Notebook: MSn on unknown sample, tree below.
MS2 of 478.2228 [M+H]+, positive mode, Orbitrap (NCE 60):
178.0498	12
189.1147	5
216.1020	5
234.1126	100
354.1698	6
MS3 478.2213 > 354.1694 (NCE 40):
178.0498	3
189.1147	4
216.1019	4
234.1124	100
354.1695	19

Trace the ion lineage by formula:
C28H32NO6+ -(C7H8O2)-> C21H24NO4+
- what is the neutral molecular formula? C28H31NO6
- Write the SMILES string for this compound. COc1ccc(C2C(C(=O)OCCOc3ccccc3)=C(C)NC3=C2C(=O)CC(C)(C)C3)cc1O
